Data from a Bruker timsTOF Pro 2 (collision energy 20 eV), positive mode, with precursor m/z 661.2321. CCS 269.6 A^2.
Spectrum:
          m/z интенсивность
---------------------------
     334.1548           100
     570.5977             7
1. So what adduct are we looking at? [2M+H]+
2. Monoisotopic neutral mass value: 330.1117
3. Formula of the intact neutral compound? C19H14N4O2
4. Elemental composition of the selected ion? C38H29N8O4+
